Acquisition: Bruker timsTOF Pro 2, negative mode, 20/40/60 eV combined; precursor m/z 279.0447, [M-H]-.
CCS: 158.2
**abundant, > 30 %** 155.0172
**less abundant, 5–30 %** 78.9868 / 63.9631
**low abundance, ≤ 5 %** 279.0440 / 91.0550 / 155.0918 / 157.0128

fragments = 155.0172 C7H7O2S-; 78.9868 CH3O2S-; 63.9631 O2S-
formula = C12H12N2O4S
rdbe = 8
groups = amide, benzene ring
smiles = O=S(=O)(CC(=O)Nc1cc(C)no1)c1ccccc1
